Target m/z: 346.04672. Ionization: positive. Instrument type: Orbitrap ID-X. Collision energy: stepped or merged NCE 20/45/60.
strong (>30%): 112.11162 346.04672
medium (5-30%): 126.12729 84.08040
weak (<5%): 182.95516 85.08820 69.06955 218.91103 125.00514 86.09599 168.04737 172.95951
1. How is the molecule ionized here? [M+H]+
2. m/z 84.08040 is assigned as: C5H10N+
3. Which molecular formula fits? C14H20BrNO2S
4. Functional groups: tertiary amine; benzene ring; piperidine; aryl bromide
5. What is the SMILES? CC(CS(=O)(=O)c1ccc(Br)cc1)N1CCCCC1
6. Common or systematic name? 4-bromophenyl 2-(1-piperidinyl)propyl sulfone
